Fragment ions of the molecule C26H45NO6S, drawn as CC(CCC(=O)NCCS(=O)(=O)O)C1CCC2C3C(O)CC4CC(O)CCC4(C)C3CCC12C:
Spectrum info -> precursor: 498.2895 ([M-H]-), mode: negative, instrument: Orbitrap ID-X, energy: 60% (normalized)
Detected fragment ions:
79.957/58 | 80.964/22 | 106.980/39 | 124.007/58 | 498.288/100
